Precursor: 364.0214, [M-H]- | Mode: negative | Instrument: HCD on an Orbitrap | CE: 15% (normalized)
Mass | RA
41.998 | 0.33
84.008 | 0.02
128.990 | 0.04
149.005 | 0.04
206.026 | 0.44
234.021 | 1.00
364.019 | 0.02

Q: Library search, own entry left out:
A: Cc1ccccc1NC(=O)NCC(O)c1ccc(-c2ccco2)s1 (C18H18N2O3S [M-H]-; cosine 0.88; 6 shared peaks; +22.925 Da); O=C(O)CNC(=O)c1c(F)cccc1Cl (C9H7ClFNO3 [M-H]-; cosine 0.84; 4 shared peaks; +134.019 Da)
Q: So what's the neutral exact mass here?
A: 365.0289
Q: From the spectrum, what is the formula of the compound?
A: C17H13ClFNO3S
Q: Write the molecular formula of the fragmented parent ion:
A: C17H12ClFNO3S-
Q: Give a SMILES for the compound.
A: O=C(NCC(O)c1ccc(-c2ccsc2)o1)c1c(F)cccc1Cl
